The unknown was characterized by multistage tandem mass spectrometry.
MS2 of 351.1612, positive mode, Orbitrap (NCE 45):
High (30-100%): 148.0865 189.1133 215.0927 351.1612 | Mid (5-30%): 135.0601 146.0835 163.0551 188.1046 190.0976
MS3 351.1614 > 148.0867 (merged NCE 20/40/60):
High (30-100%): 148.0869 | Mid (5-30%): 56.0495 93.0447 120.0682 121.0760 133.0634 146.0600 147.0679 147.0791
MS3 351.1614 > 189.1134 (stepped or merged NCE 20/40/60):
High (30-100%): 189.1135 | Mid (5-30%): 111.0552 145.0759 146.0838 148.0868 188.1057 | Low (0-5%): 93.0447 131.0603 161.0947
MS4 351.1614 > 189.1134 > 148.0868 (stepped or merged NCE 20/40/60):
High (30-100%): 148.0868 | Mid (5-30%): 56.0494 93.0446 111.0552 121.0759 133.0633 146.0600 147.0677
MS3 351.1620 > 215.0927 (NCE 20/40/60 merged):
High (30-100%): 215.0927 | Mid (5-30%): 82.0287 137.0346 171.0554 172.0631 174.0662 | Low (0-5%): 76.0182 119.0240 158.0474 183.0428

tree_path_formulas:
C20H20FN4O+ -(C10H7FO)-> C10H13N4+ -(C2H3N)-> C8H10N3+
C20H20FN4O+ -(C9H9F)-> C11H11N4O+
Q: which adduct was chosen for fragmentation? [M+H]+. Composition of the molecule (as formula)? C20H19FN4O. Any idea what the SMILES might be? C1(c2ccc(F)cc2)CC1C(=O)Nc1ccc(-n2nc(C)cc2C)nc1.
